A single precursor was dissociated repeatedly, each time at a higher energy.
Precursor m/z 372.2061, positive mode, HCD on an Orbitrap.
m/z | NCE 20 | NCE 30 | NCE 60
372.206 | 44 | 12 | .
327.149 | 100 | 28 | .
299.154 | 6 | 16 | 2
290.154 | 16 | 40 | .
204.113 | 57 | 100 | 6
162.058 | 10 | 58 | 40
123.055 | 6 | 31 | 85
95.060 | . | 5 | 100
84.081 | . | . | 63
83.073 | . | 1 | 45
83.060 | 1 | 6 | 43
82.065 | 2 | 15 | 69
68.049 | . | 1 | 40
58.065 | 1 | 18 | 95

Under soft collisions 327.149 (C14H23N4O3S+) leads; under hard collisions 95.060 (C5H7N2+) leads.
{"adduct": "[M+H]+", "fragments": "327.149 C14H23N4O3S+; 299.154 C13H23N4O2S+; 290.154 C12H24N3O3S+; 204.113 C11H14N3O+; 162.058 C6H12NO2S+; 123.055 C6H7N2O+; 95.060 C5H7N2+; 84.081 C5H10N+", "formula": "C16H29N5O3S", "smiles": "CCN(C1CCN(C(=O)C(c2cncn2C)N(C)C)CC1)S(C)(=O)=O"}
